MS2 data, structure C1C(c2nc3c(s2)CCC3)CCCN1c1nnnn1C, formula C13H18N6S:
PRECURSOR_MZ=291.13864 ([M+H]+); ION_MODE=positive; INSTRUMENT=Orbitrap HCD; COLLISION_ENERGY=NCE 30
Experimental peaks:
Abundant (30-100%)	152.05280	178.06857	180.08420
Less abundant (5-30%)	80.04940	126.03715	138.03716	139.04498	165.06073	173.10738	174.11526	176.05298	192.08405	205.07939	207.09506	208.10294	219.09528	222.10597	263.13245
Low abundance (0-5%)	59.06036	164.05290
